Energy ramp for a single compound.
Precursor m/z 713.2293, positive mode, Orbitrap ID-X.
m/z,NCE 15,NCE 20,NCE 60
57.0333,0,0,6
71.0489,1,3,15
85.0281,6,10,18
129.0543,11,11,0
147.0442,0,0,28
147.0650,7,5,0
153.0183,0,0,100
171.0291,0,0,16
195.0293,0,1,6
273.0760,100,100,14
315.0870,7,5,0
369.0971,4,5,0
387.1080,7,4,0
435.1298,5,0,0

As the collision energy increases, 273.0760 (C15H13O5+) gives way to 153.0183 (C7H5O4+) as the dominant ion.
Q: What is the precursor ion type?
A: [M+H]+
Q: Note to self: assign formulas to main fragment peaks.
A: 273.0760 C15H13O5+; 171.0291 C7H7O5+; 153.0183 C7H5O4+; 147.0442 C9H7O2+; 129.0543 C6H9O3+; 85.0281 C4H5O2+; 71.0489 C4H7O+
Q: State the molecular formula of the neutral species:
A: C32H40O18
Q: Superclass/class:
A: Flavonoid glycosides
Q: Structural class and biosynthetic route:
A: Shikimates and Phenylpropanoids / Flavonoids
Q: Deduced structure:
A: C(OC1OCC(O)C(O)C1O)C1OC(Oc2cc(O)c3c(c2)OC(c2ccc(O)cc2)CC3=O)C(OC2OC(C)C(O)C(O)C2O)C(O)C1O
Q: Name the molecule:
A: Theaflavanoside II
Q: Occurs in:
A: Camellia sinensis
